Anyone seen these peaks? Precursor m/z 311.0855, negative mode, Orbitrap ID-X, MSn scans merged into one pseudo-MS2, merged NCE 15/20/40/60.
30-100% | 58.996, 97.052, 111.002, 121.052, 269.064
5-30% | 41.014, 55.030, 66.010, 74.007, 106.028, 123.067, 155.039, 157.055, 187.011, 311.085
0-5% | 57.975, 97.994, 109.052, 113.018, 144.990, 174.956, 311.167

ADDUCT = [M-H]-
FORMULA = C10H16N8S2
SMILES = CN=C(NC#N)NCCSCc1csc(N=C(N)N)n1
NAME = Tiotidine
